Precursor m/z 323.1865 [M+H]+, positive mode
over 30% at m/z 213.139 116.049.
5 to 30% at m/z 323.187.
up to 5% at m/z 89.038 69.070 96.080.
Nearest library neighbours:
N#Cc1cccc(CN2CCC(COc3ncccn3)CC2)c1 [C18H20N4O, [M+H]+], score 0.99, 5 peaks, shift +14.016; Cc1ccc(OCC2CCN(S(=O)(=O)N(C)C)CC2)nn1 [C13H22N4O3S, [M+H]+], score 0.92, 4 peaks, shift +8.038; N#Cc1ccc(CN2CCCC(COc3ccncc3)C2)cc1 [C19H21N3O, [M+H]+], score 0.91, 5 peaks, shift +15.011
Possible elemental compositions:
C11H23F5N4O (+0.1 ppm), C19H22N4O (-0.4 ppm), C19H30S2 (+1.0 ppm); 13 CHNOPSFCl formulas within 5 ppm
Give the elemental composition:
C19H22N4O
Fragment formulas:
213.139 C14H17N2+; 116.049 C8H6N+
Going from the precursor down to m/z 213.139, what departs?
C5H6N2O
Give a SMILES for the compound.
Cc1ccc(OCC2CCN(Cc3ccc(C#N)cc3)CC2)nn1
Instrument:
Orbitrap ID-X
Energy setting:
merged NCE 20/30/60
